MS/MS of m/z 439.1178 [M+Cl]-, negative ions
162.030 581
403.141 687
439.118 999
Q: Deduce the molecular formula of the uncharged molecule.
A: C22H20N4O4
Q: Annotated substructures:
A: amide, benzene ring, pyridine, furan, pyrimidine
Q: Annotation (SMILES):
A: O=C(Cn1c(=O)n(CCc2ccccc2)c(=O)c2ncccc21)NCc1ccco1
Q: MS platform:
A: Orbitrap ID-X
Q: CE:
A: merged NCE 15/20/60
